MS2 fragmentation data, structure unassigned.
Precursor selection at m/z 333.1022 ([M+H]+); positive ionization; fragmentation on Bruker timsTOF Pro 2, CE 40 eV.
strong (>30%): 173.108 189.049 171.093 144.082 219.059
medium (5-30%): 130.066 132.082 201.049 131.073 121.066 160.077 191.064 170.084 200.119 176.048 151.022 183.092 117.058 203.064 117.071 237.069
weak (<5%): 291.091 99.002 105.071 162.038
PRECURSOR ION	C15H17N4O3S+
FORMULA	C15H16N4O3S
SMILES	Cc1nc(CS(=O)(=O)c2nccn2-c2cccc(C)c2C)no1
